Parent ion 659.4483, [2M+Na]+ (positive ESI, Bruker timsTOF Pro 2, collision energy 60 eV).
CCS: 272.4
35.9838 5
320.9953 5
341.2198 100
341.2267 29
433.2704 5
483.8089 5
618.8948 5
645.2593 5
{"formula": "C19H30N2O2"}
